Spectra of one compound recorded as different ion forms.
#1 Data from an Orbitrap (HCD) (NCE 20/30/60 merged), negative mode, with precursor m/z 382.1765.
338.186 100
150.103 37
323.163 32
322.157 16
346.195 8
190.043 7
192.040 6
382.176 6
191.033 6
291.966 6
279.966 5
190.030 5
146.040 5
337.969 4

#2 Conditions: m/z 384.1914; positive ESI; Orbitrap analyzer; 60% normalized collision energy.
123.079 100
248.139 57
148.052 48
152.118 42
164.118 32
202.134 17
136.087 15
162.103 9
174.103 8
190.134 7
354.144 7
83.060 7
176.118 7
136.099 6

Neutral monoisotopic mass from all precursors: 383.1838 from 382.1765 as [M-H]-, 383.1841 from 384.1914 as [M+H]+.
Formula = C21H25N3O4
Fragments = from the [M+H]+ precursor, 248.139 C13H18N3O2+, 164.118 C9H14N3+, 152.118 C8H14N3+, 148.052 C9H8O2+, 123.079 C6H9N3+
Smiles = CCCc1nc(C)cc(N2CC3c4cccc(OC)c4OCC3(C(=O)O)C2)n1
